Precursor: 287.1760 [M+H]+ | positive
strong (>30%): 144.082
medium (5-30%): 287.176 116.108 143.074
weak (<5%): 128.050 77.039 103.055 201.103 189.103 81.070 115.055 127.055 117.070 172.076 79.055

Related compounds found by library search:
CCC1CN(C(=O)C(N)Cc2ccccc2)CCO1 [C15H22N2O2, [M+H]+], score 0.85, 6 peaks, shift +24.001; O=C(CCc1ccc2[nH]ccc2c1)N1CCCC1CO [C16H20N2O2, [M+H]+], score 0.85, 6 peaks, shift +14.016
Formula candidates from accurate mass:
C10H22N8S (-0.3 ppm), C9H24ClFN6O (+1.1 ppm), C17H22N2O2 (+2.1 ppm), C16H27ClO2 (-4.3 ppm), C12H23ClN6 (+5.1 ppm); 16 CHNOPSFCl formulas within 10 ppm
Empirical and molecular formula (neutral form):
C17H22N2O2
Formula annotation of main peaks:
201.103 C12H13N2O+, 144.082 C10H10N+, 143.074 C10H9N+, 128.050 C9H6N+, 116.108 C6H14NO+, 77.039 C6H5+
Report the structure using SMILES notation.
Cn1cc(CC(=O)NCCC2CCCO2)c2ccccc21
So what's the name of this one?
2-(1-methyl-1H-indol-3-yl)-N-[2-(oxolan-2-yl)ethyl]acetamide
Which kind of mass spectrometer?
Bruker timsTOF Pro 2
Collision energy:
20/40/60 eV combined
CCS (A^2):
169.8
